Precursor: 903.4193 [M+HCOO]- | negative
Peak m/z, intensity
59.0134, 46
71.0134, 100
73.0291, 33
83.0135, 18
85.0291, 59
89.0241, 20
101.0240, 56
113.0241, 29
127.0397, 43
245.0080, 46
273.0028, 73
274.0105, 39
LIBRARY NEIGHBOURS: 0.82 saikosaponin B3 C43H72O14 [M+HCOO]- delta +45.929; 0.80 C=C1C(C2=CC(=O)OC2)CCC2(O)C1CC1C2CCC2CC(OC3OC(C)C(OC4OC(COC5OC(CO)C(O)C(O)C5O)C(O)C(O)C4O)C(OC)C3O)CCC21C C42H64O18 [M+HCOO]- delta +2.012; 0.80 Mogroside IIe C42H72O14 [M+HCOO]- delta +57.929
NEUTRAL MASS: 858.4249
FORMULA: C42H66O18
FRAGMENTS: 127.0397 C6H7O3-; 113.0241 C5H5O3-; 101.0240 C4H5O3-; 89.0241 C3H5O3-; 85.0291 C4H5O2-; 73.0291 C3H5O2-; 71.0134 C3H3O2-; 59.0134 C2H3O2-
SMILES: C1=C(C2C(O)CC3(O)C4CCC5CC(OC6CC(OC)C(OC7OC(COC8OC(CO)C(O)C(O)C8O)C(O)C(O)C7O)C(C)O6)CCC5(C)C4CCC23C)COC1=O
INSTRUMENT: Orbitrap ID-X
COLLISION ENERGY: 60% (normalized)
